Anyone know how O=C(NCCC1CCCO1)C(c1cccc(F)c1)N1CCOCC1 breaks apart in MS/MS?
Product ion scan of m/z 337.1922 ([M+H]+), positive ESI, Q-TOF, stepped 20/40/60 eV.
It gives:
- 30-100%: 194.0983 337.1925
- 5-30%: 103.0551 109.0456 123.0614
- 0-5%: 135.0486 138.0722 150.0723
Collision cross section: 179.2
